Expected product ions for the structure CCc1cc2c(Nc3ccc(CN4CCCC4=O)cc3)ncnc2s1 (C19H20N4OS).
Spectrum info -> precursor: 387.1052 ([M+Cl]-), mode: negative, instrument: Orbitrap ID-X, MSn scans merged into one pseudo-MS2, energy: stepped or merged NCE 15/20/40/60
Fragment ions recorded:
41.9984:9[CNO-] 84.0455:100[C4H6NO-] 351.1283:80[C19H19N4OS-]
